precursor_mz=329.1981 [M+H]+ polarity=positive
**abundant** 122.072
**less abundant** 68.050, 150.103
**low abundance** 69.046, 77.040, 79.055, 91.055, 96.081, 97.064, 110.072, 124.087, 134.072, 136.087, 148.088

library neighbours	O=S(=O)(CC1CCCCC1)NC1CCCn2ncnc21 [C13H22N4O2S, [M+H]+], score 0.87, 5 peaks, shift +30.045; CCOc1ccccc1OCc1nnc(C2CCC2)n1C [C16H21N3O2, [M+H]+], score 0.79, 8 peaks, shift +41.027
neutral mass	328.1899
formula	C18H24N4O2
fragments	150.103 C8H12N3+, 122.072 C6H8N3+
smiles	CCNC(=O)c1cccc(C)c1OCc1nnc(C2CCC2)n1C
instrument	Bruker timsTOF Pro 2
collision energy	60 eV
ccs	182.7
